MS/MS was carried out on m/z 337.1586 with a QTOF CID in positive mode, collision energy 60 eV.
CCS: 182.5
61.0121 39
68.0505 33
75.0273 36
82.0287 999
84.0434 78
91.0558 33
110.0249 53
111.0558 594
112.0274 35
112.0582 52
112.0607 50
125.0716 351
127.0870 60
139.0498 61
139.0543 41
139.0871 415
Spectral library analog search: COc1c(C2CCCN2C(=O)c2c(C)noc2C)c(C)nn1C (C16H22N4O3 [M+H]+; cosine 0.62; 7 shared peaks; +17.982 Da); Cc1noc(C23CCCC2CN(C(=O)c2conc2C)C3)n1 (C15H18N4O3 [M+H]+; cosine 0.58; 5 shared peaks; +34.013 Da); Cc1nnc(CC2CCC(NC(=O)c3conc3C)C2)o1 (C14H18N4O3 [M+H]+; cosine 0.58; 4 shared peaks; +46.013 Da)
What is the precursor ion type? [M+H]+
Identify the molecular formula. C17H24N2O3S
Fragment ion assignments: 139.0871 C7H11N2O+, 127.0870 C6H11N2O+, 125.0716 C6H9N2O+, 111.0558 C5H7N2O+, 82.0287 C4H4NO+
Degrees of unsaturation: 7
Structure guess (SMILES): CSCCC1NC(=O)N(CCCOc2cc(C)ccc2C)C1=O
